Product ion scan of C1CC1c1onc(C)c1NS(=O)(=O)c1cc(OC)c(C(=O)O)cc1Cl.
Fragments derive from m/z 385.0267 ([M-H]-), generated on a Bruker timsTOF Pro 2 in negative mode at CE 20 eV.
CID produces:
mass  Abund
125.9880  3
126.9947  3
135.0078  11
185.0011  100
190.9581  5
200.9954  8
204.9727  17
248.9629  98
341.0380  4
385.0266  17
Collision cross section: 187.5
